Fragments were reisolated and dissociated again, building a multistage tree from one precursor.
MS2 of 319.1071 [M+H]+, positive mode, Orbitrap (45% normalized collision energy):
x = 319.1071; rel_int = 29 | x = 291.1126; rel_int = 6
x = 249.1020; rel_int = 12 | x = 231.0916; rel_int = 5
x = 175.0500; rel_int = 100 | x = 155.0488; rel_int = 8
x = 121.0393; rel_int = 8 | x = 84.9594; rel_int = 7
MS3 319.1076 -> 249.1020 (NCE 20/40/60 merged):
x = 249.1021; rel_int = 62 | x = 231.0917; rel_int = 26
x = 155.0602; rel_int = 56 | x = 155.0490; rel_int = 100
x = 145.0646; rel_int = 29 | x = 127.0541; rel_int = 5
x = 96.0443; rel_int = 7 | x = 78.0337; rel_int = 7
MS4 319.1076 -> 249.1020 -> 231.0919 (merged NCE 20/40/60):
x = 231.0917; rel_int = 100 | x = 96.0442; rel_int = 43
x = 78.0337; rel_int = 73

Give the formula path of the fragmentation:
C19H15N2O3+ -(C3H2O2)-> C16H13N2O+ -(H2O)-> C16H11N2+
- Top-ranked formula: C19H14N2O3
- Structure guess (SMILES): O=C1CC2c3ccccc3C1C1C(=O)N(c3cccnc3)C(=O)C21
- Library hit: 11-(3-pyridinyl)-11-azatetracyclo[6.5.2.0~2,7~.0~9,13~]pentadeca-2,4,6-triene-10,12,14-trione
